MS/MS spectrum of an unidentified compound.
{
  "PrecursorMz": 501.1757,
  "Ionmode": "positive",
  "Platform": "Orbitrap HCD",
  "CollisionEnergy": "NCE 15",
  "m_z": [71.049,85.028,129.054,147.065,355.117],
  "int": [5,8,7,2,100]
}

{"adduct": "[M+H]+", "formula": "C26H28O10", "groups": "phenol, alcohol, glycoside, benzene ring, prenyl", "smiles": "CC(C)=CCc1c(O)cc(O)c2c(=O)c(OC3OC(C)C(O)C(O)C3O)c(-c3ccc(O)cc3)oc12", "name": "Baohuoside II", "main_family": "Berberidaceae"}
